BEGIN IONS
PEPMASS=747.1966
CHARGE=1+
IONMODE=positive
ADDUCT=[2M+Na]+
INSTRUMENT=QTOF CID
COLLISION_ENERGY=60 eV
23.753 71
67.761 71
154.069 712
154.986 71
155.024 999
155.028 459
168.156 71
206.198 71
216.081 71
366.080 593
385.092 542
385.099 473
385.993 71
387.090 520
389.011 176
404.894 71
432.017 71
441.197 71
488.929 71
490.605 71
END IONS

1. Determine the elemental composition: C18H19ClN2O4
2. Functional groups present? ester; amide; methoxy; benzene ring; aryl chloride
3. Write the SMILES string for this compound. CCC(NC(=O)c1cc(C2CC2)on1)(C(=O)OC)c1ccc(Cl)cc1
4. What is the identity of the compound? methyl 2-(4-chlorophenyl)-2-[(5-cyclopropyl-1,2-oxazol-3-yl)formamido]butanoate
